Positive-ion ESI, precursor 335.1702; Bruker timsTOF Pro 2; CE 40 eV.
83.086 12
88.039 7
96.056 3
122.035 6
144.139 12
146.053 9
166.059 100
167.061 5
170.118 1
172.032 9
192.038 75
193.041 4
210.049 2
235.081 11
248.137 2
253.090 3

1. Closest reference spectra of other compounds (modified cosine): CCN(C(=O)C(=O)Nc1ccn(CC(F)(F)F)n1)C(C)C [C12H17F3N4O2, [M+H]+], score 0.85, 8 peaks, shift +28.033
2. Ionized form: [M+H]+
3. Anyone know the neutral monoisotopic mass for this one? 334.1617
4. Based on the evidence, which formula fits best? C14H21F3N4O2
5. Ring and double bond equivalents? 5
6. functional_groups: alcohol; urea; pyrazole; trifluoromethyl
7. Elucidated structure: O=C(Nc1ccn(CC(F)(F)F)n1)N(CCO)C1CCCCC1
